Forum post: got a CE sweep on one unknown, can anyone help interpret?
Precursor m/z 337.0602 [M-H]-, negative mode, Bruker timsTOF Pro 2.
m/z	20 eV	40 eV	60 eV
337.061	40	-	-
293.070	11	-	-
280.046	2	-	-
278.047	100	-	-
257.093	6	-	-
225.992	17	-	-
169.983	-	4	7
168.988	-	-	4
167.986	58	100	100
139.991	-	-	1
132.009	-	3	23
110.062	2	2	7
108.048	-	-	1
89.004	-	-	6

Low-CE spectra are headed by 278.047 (C13H11ClN2O3-); high-CE spectra are headed by 167.986 (C7H3ClNO2-).
Q: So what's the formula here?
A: C15H15ClN2O5
Q: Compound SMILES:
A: N#CC1(C(=O)Nc2ccc(OCC(=O)O)c(Cl)c2)CCOCC1
Q: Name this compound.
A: 2-[2-chloro-4-(4-cyanooxane-4-amido)phenoxy]acetic acid
